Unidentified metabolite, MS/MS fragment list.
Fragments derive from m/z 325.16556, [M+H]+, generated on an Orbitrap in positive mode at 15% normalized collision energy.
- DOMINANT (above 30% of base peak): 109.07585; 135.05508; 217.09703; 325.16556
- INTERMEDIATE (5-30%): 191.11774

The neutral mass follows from [M+H]+ as 325.16556 - 1.0073 = 324.1583 Da.
Candidate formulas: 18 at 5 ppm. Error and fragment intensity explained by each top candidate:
C18H20N4O2 -1.1 ppm, 100%
C9H22FN8O2P -1.4 ppm, 64%
C11H17FN10O +3.7 ppm, 85%
C15H21FN4O3 -4.6 ppm, 100%
Result: C18H20N4O2 (-1.1 ppm, RDBE 11). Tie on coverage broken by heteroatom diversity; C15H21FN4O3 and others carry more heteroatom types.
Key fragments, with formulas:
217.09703 C12H13N2O2+, loss of C6H8N2
191.11774 C11H15N2O+, loss of C7H6N2O
135.05508 C7H7N2O+, loss of C11H14N2O
109.07585 C6H9N2+, loss of C12H12N2O2
Assign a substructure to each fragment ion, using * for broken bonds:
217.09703 *C(=O)Nc1cn(CCOC)c2ccccc12
191.11774 *Nc1cn(CCOC)c2ccccc12
135.05508 *C(=O)NCc1ccccn1
109.07585 *NCc1ccccn1
So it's COCCn1cc(NC(=O)NCc2ccccn2)c2ccccc21, which fits C18H20N4O2.
A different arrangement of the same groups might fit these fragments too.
